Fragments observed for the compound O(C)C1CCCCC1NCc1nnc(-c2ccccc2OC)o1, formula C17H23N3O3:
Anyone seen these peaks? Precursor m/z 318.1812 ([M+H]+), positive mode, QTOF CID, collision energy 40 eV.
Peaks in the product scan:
[77.039,4]
[79.055,16]
[81.071,100]
[93.070,3]
[107.050,2]
[110.097,51]
[112.113,4]
[113.097,8]
[120.045,7]
[135.044,18]
[142.123,32]
[177.066,36]
CCS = 178.9
